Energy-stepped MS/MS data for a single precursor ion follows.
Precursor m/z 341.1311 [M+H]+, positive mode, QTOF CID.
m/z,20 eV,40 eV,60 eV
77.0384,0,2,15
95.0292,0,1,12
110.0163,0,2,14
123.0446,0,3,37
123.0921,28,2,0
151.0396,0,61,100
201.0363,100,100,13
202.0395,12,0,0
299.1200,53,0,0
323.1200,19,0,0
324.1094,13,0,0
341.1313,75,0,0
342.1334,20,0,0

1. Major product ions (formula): 323.1200 C16H17F2N2O3+; 299.1200 C14H17F2N2O3+; 201.0363 C9H7F2O3+; 123.0921 C7H11N2+; 123.0446 C7H7O2+; 77.0384 C6H5+
2. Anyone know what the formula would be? C16H18F2N2O4
3. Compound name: 9-[4-(difluoromethoxy)-3-methoxybenzoyl]-3,9-diazabicyclo[4.2.1]nonan-4-one
4. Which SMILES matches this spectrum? COc1cc(C(=O)N2C3CCC2CC(=O)NC3)ccc1OC(F)F
